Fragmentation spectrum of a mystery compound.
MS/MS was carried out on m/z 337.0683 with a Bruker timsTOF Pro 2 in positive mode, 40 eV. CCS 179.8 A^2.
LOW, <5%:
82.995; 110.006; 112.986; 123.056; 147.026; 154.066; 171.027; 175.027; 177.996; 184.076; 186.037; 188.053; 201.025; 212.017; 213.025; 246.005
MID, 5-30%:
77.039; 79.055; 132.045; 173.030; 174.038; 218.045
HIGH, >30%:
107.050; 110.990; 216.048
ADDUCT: [M+H]+
PRECURSOR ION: C15H17N2O3S2+
FRAGMENTS: 216.048 C12H10NOS+; 174.038 C10H8NS+; 132.045 C8H6NO+; 110.990 C5H3OS+; 77.039 C6H5+
FORMULA: C15H16N2O3S2
RDBE: 9
SMILES: Cc1c(NC(=O)c2ccsc2)cccc1S(=O)(=O)NC1CC1
NAME: N-[3-(cyclopropylsulfamoyl)-2-methylphenyl]thiophene-3-carboxamide
